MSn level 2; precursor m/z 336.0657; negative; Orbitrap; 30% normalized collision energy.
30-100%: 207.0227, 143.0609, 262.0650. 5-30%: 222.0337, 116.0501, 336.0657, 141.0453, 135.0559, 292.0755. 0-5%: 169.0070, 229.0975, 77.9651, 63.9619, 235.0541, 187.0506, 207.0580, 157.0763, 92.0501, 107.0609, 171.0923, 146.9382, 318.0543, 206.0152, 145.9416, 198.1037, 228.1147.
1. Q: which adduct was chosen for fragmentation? [M-H]-
2. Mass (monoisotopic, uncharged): 337.0732
3. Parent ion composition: C14H14N3O5S-
4. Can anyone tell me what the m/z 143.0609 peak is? C9H7N2-
5. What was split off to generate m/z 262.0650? C2H2O3
6. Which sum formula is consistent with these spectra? C14H15N3O5S
7. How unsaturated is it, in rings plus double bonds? 9
8. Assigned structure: O=C(O)C1(NS(=O)(=O)c2cnn(-c3ccccc3)c2)CCOC1
